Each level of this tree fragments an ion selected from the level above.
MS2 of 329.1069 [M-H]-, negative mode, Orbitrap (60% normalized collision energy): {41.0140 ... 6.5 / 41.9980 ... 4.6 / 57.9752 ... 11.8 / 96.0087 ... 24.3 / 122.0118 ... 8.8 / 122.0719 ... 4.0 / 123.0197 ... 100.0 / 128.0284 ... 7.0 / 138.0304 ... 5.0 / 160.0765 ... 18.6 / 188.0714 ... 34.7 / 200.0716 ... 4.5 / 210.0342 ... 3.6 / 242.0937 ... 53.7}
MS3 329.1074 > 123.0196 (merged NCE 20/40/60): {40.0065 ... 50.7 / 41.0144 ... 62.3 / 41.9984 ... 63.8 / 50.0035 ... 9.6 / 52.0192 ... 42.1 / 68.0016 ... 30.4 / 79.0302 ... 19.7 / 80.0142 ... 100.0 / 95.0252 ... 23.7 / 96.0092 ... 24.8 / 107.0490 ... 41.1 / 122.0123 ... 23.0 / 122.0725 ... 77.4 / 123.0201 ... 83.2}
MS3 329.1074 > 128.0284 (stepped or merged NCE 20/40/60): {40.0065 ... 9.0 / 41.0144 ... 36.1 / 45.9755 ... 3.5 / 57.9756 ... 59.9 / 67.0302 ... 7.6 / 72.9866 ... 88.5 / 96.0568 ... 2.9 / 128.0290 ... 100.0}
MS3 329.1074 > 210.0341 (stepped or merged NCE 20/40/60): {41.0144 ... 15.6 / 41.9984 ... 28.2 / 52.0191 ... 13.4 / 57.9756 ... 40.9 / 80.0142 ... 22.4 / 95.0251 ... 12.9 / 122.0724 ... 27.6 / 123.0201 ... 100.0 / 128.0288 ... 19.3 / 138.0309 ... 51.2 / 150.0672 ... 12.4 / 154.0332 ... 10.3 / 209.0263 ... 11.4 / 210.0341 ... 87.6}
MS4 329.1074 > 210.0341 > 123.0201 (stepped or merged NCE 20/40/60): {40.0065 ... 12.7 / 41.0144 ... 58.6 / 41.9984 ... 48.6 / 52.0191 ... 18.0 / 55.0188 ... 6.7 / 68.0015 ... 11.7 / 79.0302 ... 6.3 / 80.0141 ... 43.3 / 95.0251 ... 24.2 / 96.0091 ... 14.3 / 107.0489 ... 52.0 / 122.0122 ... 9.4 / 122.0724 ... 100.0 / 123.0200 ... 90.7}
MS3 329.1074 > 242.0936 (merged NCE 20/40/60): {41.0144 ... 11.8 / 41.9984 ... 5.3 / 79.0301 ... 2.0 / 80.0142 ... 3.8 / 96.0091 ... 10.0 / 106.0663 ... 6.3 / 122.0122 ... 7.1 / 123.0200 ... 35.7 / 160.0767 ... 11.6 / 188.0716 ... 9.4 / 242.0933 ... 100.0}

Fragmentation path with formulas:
C16H17N4O2S- -(C11H14N2S)-> C5H3N2O2-
C16H17N4O2S- -(C12H11NO2)-> C4H6N3S-
C16H17N4O2S- -(C8H9N)-> C8H8N3O2S- -(C3H5NS)-> C5H3N2O2-
Predicted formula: C16H18N4O2S
Elucidated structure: CCc1nnc(NC(=O)C2CC(=O)N(c3cccc(C)c3)C2)s1
Which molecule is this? N-(5-ethyl-1,3,4-thiadiazol-2-yl)-1-(3-methylphenyl)-5-oxopyrrolidine-3-carboxamide
